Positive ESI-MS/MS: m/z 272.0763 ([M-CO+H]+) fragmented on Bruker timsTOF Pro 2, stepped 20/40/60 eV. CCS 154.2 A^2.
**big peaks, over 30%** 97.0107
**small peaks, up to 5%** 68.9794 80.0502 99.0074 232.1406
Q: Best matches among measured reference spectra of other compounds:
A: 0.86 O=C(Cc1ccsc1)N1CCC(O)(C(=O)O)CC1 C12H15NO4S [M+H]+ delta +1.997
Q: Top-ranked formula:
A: C13H17NO3S2
Q: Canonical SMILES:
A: O=C(Cc1cccs1)N(C1CC1)C1CCS(=O)(=O)C1
